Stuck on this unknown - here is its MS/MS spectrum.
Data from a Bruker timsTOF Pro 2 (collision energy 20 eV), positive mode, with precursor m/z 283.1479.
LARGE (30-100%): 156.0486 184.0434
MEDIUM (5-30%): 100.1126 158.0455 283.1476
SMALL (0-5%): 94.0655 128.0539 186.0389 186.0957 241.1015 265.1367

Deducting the [M+H]+ adduct from the precursor gives 283.1479 - 1.0073 = 282.1406 Da.
22 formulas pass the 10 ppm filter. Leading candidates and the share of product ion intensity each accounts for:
C14H22N2O2S +1.5 ppm, 95%
C9H23ClN6S +4.5 ppm, 92%
C7H19FN8OS +7.0 ppm, 72%
m/z 186.0957: C9H16NOS+ (C14H22N2O2S); unassigned (C9H23ClN6S).
Highest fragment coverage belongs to C14H22N2O2S, which deviates by +1.5 ppm and has RDBE 5.
Fragment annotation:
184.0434 C8H10NO2S+, loss of C6H13N
156.0486 C7H10NOS+, loss of C7H13NO
100.1126 C6H14N+, loss of C8H9NO2S
Our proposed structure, C(=O)(C1CSC2(C)CCC(=O)N12)N(C(C)C)C1CC1, matches the formula C14H22N2O2S.
Stereoisomers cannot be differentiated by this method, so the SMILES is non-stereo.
